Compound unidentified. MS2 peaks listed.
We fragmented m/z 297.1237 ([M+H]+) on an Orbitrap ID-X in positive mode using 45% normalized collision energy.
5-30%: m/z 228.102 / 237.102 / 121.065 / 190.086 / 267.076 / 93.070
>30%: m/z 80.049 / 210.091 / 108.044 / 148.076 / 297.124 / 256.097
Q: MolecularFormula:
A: C17H16N2O3
Q: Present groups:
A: phenol; alcohol; benzene ring; pyridine
Q: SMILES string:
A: c1ccncc1C(O)c1cc(O)cc(-c2c(C)noc2C)c1
Q: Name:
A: OXFBD04
